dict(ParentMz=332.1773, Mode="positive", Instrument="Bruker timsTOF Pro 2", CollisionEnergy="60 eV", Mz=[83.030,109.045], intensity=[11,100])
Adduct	[M+H]+
Candidate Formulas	C20H26ClNO (-0.8 ppm), C18H22FN3O2 (+1.3 ppm), C12H27ClFN3O4 (+7.9 ppm), C10H23F2N5O5 (+10.0 ppm); 35 CHNOPSFCl formulas within 10 ppm
Formula	C18H22FN3O2
Fragments	109.045 C7H6F+
Rdbe	9
Groups	amide; tertiary amine; benzene ring; piperidine; aryl fluoride
Smiles	Cc1cc(CNC(=O)C2CCCN(Cc3cccc(F)c3)C2)no1
